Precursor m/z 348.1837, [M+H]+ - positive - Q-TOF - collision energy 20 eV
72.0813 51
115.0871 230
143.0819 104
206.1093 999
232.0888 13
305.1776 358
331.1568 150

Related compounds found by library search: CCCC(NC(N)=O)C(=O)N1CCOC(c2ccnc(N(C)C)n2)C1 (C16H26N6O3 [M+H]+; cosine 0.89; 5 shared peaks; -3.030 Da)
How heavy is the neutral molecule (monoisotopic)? 347.1758
Proposed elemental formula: C17H22FN5O2
Which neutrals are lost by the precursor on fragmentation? CHNO (isocyanic acid) to 305.1776
Index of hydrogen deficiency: 9
SMILES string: c1(C#N)c(F)cccc1N1CCN(C(=O)C(CCC)NC(N)=O)CC1
Name: [(2R)-1-[4-(2-cyano-3-fluorophenyl)piperazin-1-yl]-1-oxopentan-2-yl]urea
